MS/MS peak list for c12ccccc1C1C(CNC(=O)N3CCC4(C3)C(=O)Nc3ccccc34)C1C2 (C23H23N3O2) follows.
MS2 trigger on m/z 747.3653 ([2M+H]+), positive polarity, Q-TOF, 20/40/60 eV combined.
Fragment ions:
# mz, Relative intensity [%], Annotation
128.0627, 2, C10H8+
143.0861, 29, C11H11+
158.0971, 5, C11H12N+
160.0764, 2, C10H10NO+
172.0764, 24, C11H10NO+
186.0919, 6, C12H12NO+
189.1030, 31, C11H13N2O+
215.0822, 31, C12H11N2O2+
232.1087, 9, C12H14N3O2+
244.1091, 3, C13H14N3O2+
374.1874, 100, C23H24N3O2+
Collision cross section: 268.3
